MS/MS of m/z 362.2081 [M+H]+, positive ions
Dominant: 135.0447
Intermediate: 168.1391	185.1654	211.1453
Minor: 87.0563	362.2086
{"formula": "C19H27N3O4", "precursor_ion": "C19H28N3O4+", "fragments": "185.1654 C10H21N2O+; 168.1391 C10H18NO+; 135.0447 C8H7O2+", "groups": "amide; urea; benzene ring", "smiles": "O=C(CC1CCCCC1)NCCNC(=O)NCc1ccc2c(c1)OCO2", "name": "N-[2-({[(1,3-dioxaindan-5-yl)methyl]carbamoyl}amino)ethyl]-2-cyclohexylacetamide", "instrument": "Bruker timsTOF Pro 2", "collision_energy": "20 eV", "ccs": "197.4"}
